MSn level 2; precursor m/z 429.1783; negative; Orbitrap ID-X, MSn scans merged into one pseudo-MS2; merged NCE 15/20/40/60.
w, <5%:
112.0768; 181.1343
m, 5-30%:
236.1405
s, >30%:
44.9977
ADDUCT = [M+HCOO]-
NEUTRAL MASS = 384.1798
FORMULA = C20H24N4O4
FRAGMENTS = 181.1343 C10H17N2O-; 112.0768 C6H10NO-
SMILES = O=C(NCC1CC1)C1CCCN(C(=O)Cn2nc(-c3ccccc3)oc2=O)C1
